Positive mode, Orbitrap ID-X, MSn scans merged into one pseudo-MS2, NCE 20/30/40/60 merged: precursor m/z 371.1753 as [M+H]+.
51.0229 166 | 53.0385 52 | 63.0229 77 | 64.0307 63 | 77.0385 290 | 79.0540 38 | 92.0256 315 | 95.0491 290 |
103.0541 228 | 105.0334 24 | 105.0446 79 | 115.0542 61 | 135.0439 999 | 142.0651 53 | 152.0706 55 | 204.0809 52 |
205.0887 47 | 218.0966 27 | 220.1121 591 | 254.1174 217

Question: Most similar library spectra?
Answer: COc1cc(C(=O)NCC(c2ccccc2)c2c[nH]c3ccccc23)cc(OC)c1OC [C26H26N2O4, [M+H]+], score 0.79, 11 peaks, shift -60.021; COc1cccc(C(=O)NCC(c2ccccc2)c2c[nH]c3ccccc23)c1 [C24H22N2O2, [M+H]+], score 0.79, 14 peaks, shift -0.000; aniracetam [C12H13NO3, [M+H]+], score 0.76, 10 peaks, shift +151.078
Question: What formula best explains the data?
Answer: C24H22N2O2
Question: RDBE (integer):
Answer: 15
Question: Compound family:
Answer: Organoheterocyclic compounds / Indoles and derivatives
Question: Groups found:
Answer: amide, methoxy, benzene ring, indole
Question: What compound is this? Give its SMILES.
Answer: COc1ccccc1C(=O)NCC(c1ccccc1)c1c[nH]c2ccccc12
